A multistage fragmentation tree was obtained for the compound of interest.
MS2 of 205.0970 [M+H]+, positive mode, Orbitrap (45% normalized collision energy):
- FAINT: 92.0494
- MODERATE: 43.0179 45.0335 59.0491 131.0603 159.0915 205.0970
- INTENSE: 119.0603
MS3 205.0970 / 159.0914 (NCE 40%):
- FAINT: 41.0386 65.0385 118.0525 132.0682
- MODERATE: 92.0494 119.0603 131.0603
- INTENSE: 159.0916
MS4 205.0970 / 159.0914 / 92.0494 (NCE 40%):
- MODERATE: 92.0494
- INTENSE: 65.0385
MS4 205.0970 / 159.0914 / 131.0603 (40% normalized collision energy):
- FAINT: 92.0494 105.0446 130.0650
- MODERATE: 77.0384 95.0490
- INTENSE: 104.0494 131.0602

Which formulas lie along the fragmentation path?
C11H13N2O2+, minus CH2O2 gives C10H11N2+, minus C2H4 gives C8H7N2+
FORMULA: C11H12N2O2
SMILES: c1nc2ccccc2n1CC(C)C(=O)O
